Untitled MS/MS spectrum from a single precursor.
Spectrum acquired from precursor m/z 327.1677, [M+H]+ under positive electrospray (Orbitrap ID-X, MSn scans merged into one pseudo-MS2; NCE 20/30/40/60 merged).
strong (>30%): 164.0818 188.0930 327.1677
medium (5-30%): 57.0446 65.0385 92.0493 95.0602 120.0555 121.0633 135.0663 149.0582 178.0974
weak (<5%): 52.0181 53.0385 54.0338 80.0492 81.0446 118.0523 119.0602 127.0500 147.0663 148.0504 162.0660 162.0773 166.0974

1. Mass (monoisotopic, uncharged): 326.1604
2. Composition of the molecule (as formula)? C15H18N8O
3. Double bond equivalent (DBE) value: 11
4. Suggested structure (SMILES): Cc1nnc2ccc(N3CC(N(C)c4nccn(C)c4=O)C3)nn12
